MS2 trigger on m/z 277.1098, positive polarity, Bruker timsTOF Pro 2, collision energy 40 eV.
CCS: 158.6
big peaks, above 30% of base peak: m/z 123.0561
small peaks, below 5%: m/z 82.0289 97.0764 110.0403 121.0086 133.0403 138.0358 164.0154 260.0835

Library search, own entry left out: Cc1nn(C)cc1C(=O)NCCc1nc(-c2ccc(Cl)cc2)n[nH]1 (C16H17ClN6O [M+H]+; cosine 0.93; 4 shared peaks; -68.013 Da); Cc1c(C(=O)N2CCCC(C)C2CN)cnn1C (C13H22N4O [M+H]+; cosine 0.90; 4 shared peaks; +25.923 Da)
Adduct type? [M+H]+
Neutral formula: C13H13FN4O2
Main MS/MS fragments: 164.0154 C8H3FNO2+, 138.0358 C7H5FNO+, 97.0764 C5H9N2+
Tentative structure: Cc1c(C(=O)Nc2ccc(F)c(C(N)=O)c2)cnn1C
